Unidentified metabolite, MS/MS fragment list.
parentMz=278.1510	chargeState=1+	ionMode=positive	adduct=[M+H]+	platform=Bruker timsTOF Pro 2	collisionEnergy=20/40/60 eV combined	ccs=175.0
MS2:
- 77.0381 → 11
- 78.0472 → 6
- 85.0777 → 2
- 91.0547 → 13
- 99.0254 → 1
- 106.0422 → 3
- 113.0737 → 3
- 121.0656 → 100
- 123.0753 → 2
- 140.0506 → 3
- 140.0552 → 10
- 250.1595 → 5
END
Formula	C14H19N3O3
Smiles	COc1ccc(CNC(=O)CN2CCNC(=O)C2)cc1
